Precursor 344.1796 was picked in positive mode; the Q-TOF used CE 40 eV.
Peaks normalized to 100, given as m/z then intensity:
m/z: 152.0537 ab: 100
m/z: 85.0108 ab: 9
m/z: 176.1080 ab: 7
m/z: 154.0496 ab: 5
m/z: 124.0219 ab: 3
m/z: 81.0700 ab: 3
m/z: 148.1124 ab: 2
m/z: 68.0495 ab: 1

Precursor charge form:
[M+H]+
Suggest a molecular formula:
C19H25N3OS
Deduced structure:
c1ccn(C2CCC(C(=O)NC(C)c3csc(C4CC4)n3)CC2)c1
